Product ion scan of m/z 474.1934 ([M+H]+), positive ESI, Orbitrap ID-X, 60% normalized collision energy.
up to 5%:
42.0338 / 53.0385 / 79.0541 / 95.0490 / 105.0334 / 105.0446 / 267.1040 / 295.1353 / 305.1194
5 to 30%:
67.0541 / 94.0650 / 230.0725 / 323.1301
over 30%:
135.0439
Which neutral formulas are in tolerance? C26H24FN5O3 (-0.4 ppm), C23H30F3NO4S (+2.9 ppm), C21H28ClN9S (-3.3 ppm), C13H28F5N7O4S (+3.7 ppm); 109 CHNOPSFCl formulas within 5 ppm
Elemental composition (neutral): C26H24FN5O3
Assign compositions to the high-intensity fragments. 323.1301 C18H16FN4O+, 295.1353 C17H16FN4+, 135.0439 C8H7O2+, 94.0650 C6H8N+, 79.0541 C6H7+, 67.0541 C5H7+
Identify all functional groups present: amide; benzene ring; piperidine; pyrazole; aryl fluoride
Assigned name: N-[(2H-1,3-BENZODIOXOL-5-YL)METHYL]-1-[2-(4-FLUOROPHENYL)PYRAZOLO[1,5-A]PYRAZIN-4-YL]PIPERIDINE-3-CARBOXAMIDE
Identify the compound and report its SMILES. c1cc(-c2cc3c(N4CCCC(C(=O)NCc5ccc6c(c5)OCO6)C4)nccn3n2)ccc1F
